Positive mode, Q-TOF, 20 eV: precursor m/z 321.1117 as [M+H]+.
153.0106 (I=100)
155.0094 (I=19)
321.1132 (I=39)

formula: C15H17ClN4O2
fragments: 153.0106 C8H6ClO+
smiles: Cc1ccc(C(=O)N2CCCC(c3nc(=O)[nH][nH]3)C2)c(Cl)c1
